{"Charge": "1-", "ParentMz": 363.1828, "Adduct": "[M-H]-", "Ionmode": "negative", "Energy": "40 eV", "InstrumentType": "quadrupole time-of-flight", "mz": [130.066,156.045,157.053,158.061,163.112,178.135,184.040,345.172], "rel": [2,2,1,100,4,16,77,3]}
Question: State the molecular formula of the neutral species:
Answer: C21H24N4O2
Question: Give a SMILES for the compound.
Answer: Cn1nc(C2CCCCC2)cc1NC(=O)Cc1cc2ccccc2[nH]c1=O
